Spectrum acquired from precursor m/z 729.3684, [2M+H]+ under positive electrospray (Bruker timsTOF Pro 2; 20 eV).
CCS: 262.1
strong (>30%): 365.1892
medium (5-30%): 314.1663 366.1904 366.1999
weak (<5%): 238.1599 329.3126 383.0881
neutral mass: 364.1821
formula: C19H28N2O3S
fragments: 365.1892 C19H29N2O3S+
groups: amide; benzene ring; morpholine
smiles: CC(CCC(=O)N1CCOC2(CCS(=N)(=O)CC2)C1)c1ccccc1
